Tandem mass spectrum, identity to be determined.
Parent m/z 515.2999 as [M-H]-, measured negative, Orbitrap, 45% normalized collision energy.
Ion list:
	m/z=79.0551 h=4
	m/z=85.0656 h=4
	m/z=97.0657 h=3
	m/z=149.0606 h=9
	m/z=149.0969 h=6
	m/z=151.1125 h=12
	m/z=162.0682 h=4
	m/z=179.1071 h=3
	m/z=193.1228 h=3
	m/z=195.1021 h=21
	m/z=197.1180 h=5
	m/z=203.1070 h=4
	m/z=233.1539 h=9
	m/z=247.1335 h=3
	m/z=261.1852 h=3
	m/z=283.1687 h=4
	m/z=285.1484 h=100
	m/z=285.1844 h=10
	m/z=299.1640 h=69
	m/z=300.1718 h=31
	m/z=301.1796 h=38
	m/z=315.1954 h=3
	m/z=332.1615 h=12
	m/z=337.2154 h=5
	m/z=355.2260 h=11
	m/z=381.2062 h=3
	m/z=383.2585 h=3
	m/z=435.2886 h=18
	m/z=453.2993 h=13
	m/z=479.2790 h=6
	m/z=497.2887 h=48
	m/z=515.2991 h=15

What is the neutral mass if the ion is [M-H]-? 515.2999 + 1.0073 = 516.3072 Da.
5 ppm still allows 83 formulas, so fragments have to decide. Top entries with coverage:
C31H45FO3S -0.3 ppm, 100%
C26H40N6O5 +2.2 ppm, 96%
C30H44O7 -3.0 ppm, 99%
Fragment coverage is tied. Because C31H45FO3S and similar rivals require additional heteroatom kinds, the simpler C30H44O7 is chosen (-3.0 ppm; RDBE 9).
The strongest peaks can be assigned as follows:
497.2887 C30H41O6-, loss of water (H2O)
435.2886 C29H39O3-, loss of CH4O4
301.1796 C19H25O3-, loss of C11H18O4
300.1718 C19H24O3-, loss of C11H19O4
299.1640 C19H23O3-, loss of C11H20O4
285.1484 C18H21O3-, loss of C12H22O4
195.1021 C11H15O3-, loss of C19H28O4
Candidate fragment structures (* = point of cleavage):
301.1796 *C1(C)CC(=O)C2=C(C(O)CC3C(C)(C)C(=O)CCC23C)C1(*)C
300.1718 *C1(C)CC(=O)C2=C(C(O)CC3C(C)(C)C(=O)CCC23C)C1(*)C
299.1640 *C1(C)CC(=O)C2=C(C(O)CC3C(C)(C)C(=O)CCC23C)C1(*)C
Annotated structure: Ganoderic acid A (C30H44O7), CC(CC(=O)CC(C)C1CC(O)C2(C)C3=C(C(=O)CC12C)C1(C)CCC(=O)C(C)(C)C1CC3O)C(=O)O
NP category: Terpenoids; Triterpenoids; Lanostane, Tirucallane and Euphane triterpenoids
Most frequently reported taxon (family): Ganodermataceae
